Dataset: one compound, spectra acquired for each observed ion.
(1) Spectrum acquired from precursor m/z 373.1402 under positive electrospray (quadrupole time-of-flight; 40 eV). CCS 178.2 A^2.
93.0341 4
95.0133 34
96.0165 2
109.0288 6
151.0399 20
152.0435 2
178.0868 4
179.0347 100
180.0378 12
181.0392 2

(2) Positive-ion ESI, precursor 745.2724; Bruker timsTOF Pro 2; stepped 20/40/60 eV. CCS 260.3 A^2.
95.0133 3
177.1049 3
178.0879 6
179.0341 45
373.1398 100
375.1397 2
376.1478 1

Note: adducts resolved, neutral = 372.1329 from 373.1402 as [M+H]+, 372.1326 from 745.2724 as [2M+H]+.
formula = C19H20N2O6
fragments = from the [2M+H]+ precursor, 373.1398 C19H21N2O6+, 179.0341 C9H7O4+, 178.0879 C10H12NO2+
smiles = O=C(c1ccoc1)N1CCC(NC(=O)c2cccc(OCC(=O)O)c2)CC1
